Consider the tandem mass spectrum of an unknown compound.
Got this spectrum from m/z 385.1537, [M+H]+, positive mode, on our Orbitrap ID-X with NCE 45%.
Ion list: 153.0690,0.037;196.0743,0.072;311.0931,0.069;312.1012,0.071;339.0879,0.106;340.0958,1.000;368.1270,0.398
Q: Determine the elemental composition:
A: C24H20N2O3
Q: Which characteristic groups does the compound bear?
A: amide; benzene ring
Q: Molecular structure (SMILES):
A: CCOc1cccc2cc(C(N)=O)c(=Nc3ccc(-c4ccccc4)cc3)oc12
